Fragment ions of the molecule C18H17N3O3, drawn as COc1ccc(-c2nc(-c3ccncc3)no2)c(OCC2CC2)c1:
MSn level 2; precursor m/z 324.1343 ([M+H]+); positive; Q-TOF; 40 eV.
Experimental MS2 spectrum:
large (over 30%)	121.040 / 269.080 [C14H11N3O3+]
medium (5 to 30%)	270.087 [C14H12N3O3+] / 226.061 [C12H8N3O2+] / 105.045 / 240.077 [C13H10N3O2+] / 212.071 / 227.074
small (up to 5%)	268.072 [C14H10N3O3+] / 211.075 / 324.135 [C18H18N3O3+] / 120.056 [C6H6N3+]
CCS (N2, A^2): 186.5
